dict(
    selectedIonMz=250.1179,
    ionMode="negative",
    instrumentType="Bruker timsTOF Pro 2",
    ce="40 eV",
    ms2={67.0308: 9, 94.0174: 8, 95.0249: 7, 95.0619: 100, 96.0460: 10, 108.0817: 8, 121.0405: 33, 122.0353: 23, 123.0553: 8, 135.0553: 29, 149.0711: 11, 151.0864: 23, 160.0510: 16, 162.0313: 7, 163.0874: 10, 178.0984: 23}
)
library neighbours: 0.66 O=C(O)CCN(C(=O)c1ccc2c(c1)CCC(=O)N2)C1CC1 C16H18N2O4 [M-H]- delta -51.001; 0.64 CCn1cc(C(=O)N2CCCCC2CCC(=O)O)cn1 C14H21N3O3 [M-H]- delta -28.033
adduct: [M-H]-
formula: C12H17N3O3
precursor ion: C12H16N3O3-
fragments: 178.0984 C9H12N3O-, 151.0864 C8H11N2O-, 135.0553 C7H7N2O-, 121.0405 C6H5N2O-, 95.0619 C5H7N2-
smiles: CCn1cc(C(=O)N(C2CC2)C(C)C(=O)O)cn1
